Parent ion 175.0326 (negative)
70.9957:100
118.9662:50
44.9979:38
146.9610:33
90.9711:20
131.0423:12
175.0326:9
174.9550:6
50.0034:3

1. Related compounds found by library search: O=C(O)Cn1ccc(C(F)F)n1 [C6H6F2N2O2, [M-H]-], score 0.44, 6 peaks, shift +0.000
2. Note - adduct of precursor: [M-H]-
3. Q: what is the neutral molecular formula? C6H6F2N2O2
4. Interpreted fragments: 131.0423 C5H5F2N2-, 44.9979 CHO2-
5. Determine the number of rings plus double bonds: 4
6. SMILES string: Cc1cc(C(=O)O)nn1C(F)F
7. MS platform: Orbitrap ID-X, MSn scans merged into one pseudo-MS2
8. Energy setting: NCE 15/20/40/60 merged
